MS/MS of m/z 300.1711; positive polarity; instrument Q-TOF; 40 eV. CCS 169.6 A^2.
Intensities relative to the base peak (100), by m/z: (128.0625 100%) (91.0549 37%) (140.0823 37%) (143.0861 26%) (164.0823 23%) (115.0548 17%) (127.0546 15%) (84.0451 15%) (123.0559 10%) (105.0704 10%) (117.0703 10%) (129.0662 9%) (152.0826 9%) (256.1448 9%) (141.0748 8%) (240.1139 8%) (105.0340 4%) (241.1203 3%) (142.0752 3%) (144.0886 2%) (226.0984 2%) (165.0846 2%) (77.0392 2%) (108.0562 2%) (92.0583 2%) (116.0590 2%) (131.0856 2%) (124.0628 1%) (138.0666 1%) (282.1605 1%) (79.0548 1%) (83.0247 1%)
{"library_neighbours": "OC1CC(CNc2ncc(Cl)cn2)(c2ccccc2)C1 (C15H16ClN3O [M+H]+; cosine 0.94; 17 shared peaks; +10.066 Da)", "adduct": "[M+H]+", "candidate_formulas": "C17H21N3O2 (+1.5 ppm), C10H26FN5S2 (+8.2 ppm), C11H26ClN3O4 (+8.8 ppm); 23 CHNOPSFCl formulas within 10 ppm", "formula": "C17H21N3O2", "name": "(1s,3s)-3-{[(4-methoxy-6-methylpyrimidin-2-yl)amino]methyl}-3-phenylcyclobutan-1-ol", "smiles": "COc1cc(C)nc(NCC2(c3ccccc3)CC(O)C2)n1"}
